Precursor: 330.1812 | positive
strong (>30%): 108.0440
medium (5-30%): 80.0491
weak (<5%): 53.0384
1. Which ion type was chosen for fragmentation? [M+H]+
2. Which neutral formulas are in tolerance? C18H23N3O3 (-0.1 ppm), C10H25ClFN7O2 (-0.9 ppm), C15H27ClF3NO (+1.8 ppm), C11H29ClN5O2P (-2.5 ppm), C13H23F4N3O2 (+3.9 ppm); 17 CHNOPSFCl formulas within 5 ppm
3. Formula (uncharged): C18H23N3O3
4. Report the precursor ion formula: C18H24N3O3+
5. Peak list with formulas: 108.0440 C6H6NO+; 80.0491 C5H6N+; 53.0384 C4H5+
6. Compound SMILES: CCCOc1ccc(CN2CCC(NC(=O)c3ccoc3)C2)cn1
7. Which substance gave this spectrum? N-{1-[(6-PROPOXYPYRIDIN-3-YL)METHYL]PYRROLIDIN-3-YL}FURAN-3-CARBOXAMIDE
8. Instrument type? Orbitrap ID-X
9. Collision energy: 60% (normalized)
